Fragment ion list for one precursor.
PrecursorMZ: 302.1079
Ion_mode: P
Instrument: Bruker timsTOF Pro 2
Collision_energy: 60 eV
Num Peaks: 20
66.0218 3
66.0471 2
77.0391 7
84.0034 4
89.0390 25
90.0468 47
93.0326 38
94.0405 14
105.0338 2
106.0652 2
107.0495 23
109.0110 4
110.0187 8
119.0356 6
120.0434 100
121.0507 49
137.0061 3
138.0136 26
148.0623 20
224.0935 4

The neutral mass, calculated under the [M+H]+ assumption, is 302.1079 - 1.0073 = 301.1006 Da.
Mass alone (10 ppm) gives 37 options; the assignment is C14H15N5OS, error +3.0 ppm, RDBE 10.
Explained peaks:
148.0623 C6H6N5+, loss of C8H10OS
121.0507 C5H5N4+, loss of C9H11NOS
119.0356 C5H3N4+, loss of C9H13NOS
110.0187 C6H6S+, loss of C8H10N5O
90.0468 C7H6+, loss of C7H10N5OS
89.0390 C7H5+, loss of C7H11N5OS
77.0391 C6H5+, loss of C8H11N5OS; phenyl
Fragment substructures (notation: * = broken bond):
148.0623 *N(C)c1ncnc2nc[nH]c12
121.0507 *c1ncnc2nc[nH]c12
119.0356 *c1ncnc2nc[nH]c12
90.0468 *Cc1ccc(*)cc1
Note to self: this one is CN(Cc1ccc(S(C)=O)cc1)c1ncnc2nc[nH]c12, C14H15N5OS.
